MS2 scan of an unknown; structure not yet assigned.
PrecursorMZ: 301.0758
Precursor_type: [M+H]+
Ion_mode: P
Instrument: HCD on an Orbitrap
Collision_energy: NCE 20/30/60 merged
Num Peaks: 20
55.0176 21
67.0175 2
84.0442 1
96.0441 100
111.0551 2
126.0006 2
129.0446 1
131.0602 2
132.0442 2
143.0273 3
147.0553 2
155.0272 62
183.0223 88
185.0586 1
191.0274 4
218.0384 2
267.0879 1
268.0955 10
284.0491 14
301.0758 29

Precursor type [M+H]+; M(neutral) = 301.0758 - 1.0073 = 300.0685 Da.
Mass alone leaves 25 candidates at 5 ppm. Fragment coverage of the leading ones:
C10H15ClF2N2O4 -1.1 ppm, 92%
C14H12N4O2S +1.4 ppm, 100%
C11H13FN4O3S -2.4 ppm, 92%
C13H14ClFN2O3 +2.8 ppm, 95%
C12H17N2O3PS -4.1 ppm, 91%
A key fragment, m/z 126.0006, matches C5H4NOS+ derived from C14H12N4O2S and has no counterpart in C13H14ClFN2O3.
Fragment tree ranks C14H12N4O2S first (+1.4 ppm, RDBE 11).
Annotated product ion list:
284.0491 C14H10N3O2S+, loss of ammonia (H3N)
191.0274 C9H7N2OS+, loss of C5H6N2O
183.0223 C7H7N2O2S+, loss of C7H6N2
155.0272 C6H7N2OS+, loss of C8H6N2O
143.0273 C5H7N2OS+, loss of C9H6N2O
Which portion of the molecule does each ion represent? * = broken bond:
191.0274 *SCC(=O)Nc1ccccc1C#N
183.0223 *C(=O)CSc1nc(=O)cc(C)[nH]1
155.0272 *CSc1nc(=O)cc(C)[nH]1
143.0273 *Sc1nc(=O)cc(C)[nH]1
Confirmed: c1(C)cc(=O)nc(SCC(=O)Nc2ccccc2C#N)[nH]1 (C14H12N4O2S).
